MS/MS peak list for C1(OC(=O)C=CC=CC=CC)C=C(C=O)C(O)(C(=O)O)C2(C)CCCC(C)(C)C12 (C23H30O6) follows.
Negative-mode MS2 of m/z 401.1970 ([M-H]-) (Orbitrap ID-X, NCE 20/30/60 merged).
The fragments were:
strong (>30%): 137.0605
medium (5-30%): 219.1382
weak (<5%): 401.1962 93.0706
